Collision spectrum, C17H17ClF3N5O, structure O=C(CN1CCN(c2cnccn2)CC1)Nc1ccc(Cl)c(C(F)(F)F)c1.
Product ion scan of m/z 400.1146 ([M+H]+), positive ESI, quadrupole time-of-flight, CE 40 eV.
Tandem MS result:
pico 72.0451 intens. 3.7 (C3H6NO+) / pico 79.0298 intens. 2.8 / pico 82.0656 intens. 16.5 (C5H8N+) / pico 95.0610 intens. 5.3 / pico 96.0561 intens. 2.1 (C4H6N3+) / pico 98.0843 intens. 2.8 (C5H10N2+) / pico 120.0561 intens. 4.9 (C6H6N3+) / pico 122.0717 intens. 100.0 (C6H8N3+) / pico 134.0716 intens. 6.3 (C7H8N3+) / pico 146.0719 intens. 6.2 / pico 147.0685 intens. 2.3 / pico 148.0874 intens. 81.8 (C8H10N3+) / pico 162.0902 intens. 20.8 / pico 177.1137 intens. 85.8 (C9H13N4+) / pico 208.0137 intens. 2.7 (C8H6ClF3N+)
CCS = 197.6
